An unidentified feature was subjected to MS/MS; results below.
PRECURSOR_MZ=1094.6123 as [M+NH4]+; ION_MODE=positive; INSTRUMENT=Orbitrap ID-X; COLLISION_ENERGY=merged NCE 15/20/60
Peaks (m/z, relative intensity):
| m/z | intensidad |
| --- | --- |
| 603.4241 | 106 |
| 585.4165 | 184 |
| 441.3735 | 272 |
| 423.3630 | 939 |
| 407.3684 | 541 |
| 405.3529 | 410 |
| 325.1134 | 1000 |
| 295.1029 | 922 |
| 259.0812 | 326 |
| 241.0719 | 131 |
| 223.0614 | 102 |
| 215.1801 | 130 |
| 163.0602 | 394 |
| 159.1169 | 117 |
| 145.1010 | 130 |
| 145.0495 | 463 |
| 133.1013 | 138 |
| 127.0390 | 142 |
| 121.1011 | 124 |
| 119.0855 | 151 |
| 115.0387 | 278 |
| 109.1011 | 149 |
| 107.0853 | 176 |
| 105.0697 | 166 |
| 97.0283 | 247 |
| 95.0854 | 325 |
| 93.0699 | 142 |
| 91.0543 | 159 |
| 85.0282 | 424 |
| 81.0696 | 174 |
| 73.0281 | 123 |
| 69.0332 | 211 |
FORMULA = C53H88O22
SMILES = CC1(C)CCC2(COC3OC(CO)C(O)C(O)C3O)C(O)CC3(C)C(=CCC4C5(C)CCC(OC6OC(COC7OC(COC8OCC(O)C(O)C8O)C(O)C(O)C7O)C(O)C(O)C6O)C(C)(C)C5CCC43C)C2C1
REPORTED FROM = Gymnema sylvestre
